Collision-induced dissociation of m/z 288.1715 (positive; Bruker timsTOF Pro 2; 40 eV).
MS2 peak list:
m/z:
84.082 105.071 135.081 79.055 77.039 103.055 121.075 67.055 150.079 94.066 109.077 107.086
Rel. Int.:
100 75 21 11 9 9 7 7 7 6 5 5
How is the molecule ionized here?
[M+H-H2O]+
Empirical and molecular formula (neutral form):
C16H23N3O3
Which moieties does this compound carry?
amide, lactam, morpholine
What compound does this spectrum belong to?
1-{2-[3-(1-methyl-1H-pyrrol-2-yl)morpholin-4-yl]-2-oxoethyl}piperidin-2-one
Which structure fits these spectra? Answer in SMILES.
O=C1CCCCN1CC(=O)N1CCOCC1c1cccn1C
